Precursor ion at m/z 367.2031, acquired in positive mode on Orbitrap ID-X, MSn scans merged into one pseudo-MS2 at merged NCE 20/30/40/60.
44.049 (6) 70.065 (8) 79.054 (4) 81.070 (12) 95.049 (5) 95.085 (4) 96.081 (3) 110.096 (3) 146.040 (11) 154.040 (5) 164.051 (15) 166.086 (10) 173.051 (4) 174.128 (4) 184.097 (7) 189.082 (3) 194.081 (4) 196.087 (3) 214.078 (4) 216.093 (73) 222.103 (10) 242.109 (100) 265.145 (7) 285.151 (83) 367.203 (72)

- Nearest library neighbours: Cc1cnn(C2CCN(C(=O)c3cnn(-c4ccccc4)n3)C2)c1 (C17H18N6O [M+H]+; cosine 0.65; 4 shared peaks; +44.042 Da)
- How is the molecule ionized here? [M+H]+
- Formulas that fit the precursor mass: C16H32Cl2N4O (+1.4 ppm), C15H26N8OS (+2.2 ppm), C12H24F6N6 (-2.3 ppm), C20H23FN6 (-2.7 ppm); 25 CHNOPSFCl formulas within 5 ppm
- Determine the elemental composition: C20H23FN6
- List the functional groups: tertiary amine; benzene ring; piperazine; pyrazole; pyrimidine; aryl fluoride
- Structure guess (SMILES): Cc1cnn(CCN2CCN(c3ncnc(-c4ccccc4)c3F)CC2)c1
